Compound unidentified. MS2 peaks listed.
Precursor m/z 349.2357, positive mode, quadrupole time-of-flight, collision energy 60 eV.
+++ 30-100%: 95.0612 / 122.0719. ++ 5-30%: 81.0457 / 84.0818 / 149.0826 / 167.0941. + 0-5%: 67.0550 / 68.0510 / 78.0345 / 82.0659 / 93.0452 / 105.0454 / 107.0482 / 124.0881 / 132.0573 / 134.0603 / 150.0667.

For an [M+H]+ ion, the uncharged species has mass 349.2357 - 1.0073 = 348.2284 Da.
22 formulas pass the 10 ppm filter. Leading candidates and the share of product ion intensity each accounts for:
C14H29FN6O3 -0.3 ppm, 90%
C17H28N6O2 +3.0 ppm, 100%
C12H26F2N10 -7.4 ppm, 88%
C22H28N4 -8.5 ppm, 97%
No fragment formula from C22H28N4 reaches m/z 167.0941, yet C17H28N6O2 explains it as C7H11N4O+.
Record: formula C17H28N6O2; mass accuracy +3.0 ppm; RDBE 7; chosen by fragment support.
Annotated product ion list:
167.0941 C7H11N4O+, loss of C10H18N2O
149.0826 C7H9N4+, loss of C10H20N2O2
122.0719 C6H8N3+, loss of C11H21N3O2
95.0612 C5H7N2+, loss of C12H22N4O2
84.0818 C5H10N+, loss of C12H19N5O2; tetrahydropyridinium (piperidine type)
81.0457 C4H5N2+, loss of C13H24N4O2
Here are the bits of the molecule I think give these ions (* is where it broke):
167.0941 *NC(=O)c1cc(C)nc(NC)n1
122.0719 *c1cc(C)nc(NC)n1
84.0818 *C1CCN(*)CC1
Compound: CNc1nc(C)cc(C(=O)NC2CCN(C(=O)NC(C)(C)C)CC2)n1; Formula: C17H28N6O2
